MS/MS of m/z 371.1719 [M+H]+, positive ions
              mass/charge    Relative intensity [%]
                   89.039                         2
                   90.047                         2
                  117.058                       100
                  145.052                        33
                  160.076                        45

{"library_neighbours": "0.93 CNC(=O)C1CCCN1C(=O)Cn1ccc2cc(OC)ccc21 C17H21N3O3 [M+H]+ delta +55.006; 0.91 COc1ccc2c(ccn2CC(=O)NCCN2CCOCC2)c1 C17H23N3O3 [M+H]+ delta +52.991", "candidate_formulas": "C19H22N4O4 (+1.4 ppm), C22H21F3N2 (-2.9 ppm), C15H30O8S (-4.1 ppm), C12H27FN6O2S2 (+6.8 ppm); 78 CHNOPSFCl formulas within 10 ppm", "formula": "C19H22N4O4", "smiles": "COc1ccc2c(ccn2CC(=O)N2CC(OC)CC2c2nnc(C)o2)c1", "instrument": "Bruker timsTOF Pro 2", "collision_energy": "60 eV", "ccs": "187.0"}
